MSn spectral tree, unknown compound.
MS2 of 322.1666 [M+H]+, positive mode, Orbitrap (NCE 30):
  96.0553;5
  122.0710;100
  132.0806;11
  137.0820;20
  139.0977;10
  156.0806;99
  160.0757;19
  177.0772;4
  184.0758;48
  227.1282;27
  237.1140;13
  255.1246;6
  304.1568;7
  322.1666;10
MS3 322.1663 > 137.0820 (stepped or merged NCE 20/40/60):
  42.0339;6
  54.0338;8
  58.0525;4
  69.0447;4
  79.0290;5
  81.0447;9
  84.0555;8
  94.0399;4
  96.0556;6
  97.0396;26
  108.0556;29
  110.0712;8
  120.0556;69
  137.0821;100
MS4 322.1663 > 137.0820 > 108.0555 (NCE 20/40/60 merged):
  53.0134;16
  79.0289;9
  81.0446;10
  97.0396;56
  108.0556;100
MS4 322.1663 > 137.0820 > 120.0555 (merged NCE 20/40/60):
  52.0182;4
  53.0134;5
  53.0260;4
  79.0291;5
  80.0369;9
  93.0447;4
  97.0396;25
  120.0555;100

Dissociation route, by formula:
C18H20N5O+ -(C12H11NO)-> C6H9N4+ -(CH3N)-> C5H6N3+
C18H20N5O+ -(C12H11NO)-> C6H9N4+ -(H3N)-> C6H6N3+
So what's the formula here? C18H19N5O. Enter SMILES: O=C(NCCNc1ncccn1)C(c1ccccc1)n1cccc1.
